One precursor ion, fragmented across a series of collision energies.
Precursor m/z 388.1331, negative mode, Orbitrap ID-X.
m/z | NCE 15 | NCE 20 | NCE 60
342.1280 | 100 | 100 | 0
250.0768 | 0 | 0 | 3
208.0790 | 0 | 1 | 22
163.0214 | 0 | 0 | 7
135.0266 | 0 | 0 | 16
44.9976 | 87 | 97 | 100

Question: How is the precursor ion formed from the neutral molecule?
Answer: [M+HCOO]-
Question: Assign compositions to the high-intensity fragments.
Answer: 342.1280 C18H20N3O2S-
Question: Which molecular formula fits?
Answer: C18H21N3O2S
Question: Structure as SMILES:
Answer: CN(C)C(=O)c1cc2c(s1)CCC(C(=O)NCc1ccncc1)C2
Question: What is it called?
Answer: N2,N2-DIMETHYL-N5-[(PYRIDIN-4-YL)METHYL]-4,5,6,7-TETRAHYDRO-1-BENZOTHIOPHENE-2,5-DICARBOXAMIDE
